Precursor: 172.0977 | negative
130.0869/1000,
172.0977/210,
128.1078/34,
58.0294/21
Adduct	[M-H]-
Neutral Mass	173.1052
Formula	C8H15NO3
Fragments	130.0869 C6H12NO2-, 128.1078 C7H14NO-
Class	Organic acids and derivatives > Carboxylic acids and derivatives > Amino acids, peptides, and analogues
Np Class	Amino acids and Peptides; Small peptides; Dipeptides
Smiles	CC(=O)NC(CC(C)C)C(=O)O
Name	N-Acetyl-L-leucine
Reported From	Phaseolus vulgaris, Mus musculus
Instrument	Orbitrap ID-X
Collision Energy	merged NCE 20/30/60
